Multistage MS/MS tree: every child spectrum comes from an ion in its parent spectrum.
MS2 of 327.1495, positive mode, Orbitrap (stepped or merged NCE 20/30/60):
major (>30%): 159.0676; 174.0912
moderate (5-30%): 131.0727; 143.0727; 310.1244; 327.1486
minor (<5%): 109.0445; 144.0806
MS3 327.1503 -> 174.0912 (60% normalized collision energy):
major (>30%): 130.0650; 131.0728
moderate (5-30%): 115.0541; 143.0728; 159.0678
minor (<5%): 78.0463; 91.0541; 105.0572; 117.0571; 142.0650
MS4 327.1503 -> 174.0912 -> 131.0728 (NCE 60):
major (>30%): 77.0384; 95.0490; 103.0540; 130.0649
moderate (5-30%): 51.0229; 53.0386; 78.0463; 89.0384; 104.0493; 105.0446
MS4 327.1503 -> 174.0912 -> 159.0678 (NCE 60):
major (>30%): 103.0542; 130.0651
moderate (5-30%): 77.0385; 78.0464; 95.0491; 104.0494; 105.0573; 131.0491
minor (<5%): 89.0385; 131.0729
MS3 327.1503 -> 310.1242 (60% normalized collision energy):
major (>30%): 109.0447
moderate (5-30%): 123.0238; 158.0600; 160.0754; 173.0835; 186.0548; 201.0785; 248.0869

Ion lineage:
C19H20FN2O2+ -(C8H8FNO)-> C11H12NO+ -(C2H3O)-> C9H9N+
C19H20FN2O2+ -(C8H8FNO)-> C11H12NO+ -(CH3)-> C10H9NO+
C19H20FN2O2+ -(H3N)-> C19H17FNO2+
What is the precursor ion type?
[M+H]+
Identify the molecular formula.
C19H19FN2O2
Annotation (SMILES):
c1cc(CC(=O)NCCc2c[nH]c3ccc(OC)cc23)ccc1F
